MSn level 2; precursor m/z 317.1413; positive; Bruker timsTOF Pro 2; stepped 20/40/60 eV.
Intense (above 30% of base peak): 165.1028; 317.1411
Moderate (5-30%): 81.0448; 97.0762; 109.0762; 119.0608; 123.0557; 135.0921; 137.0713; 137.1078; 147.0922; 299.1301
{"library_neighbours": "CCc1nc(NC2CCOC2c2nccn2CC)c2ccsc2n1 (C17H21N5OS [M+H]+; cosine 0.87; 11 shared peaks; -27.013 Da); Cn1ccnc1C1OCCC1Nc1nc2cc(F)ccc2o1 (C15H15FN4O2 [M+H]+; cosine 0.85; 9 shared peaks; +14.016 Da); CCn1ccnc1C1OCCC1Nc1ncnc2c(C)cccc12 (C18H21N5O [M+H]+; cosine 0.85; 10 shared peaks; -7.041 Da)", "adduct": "[M+H]+", "formula": "C16H17FN4O2", "precursor_ion": "C16H18FN4O2+", "fragments": "299.1301 C16H16FN4O+; 165.1028 C9H13N2O+; 147.0922 C9H11N2+; 137.0713 C7H9N2O+; 123.0557 C6H7N2O+; 119.0608 C7H7N2+; 109.0762 C6H9N2+; 97.0762 C5H9N2+", "rdbe": "10", "smiles": "CCn1ccnc1C1OCCC1Nc1nc2cc(F)ccc2o1"}
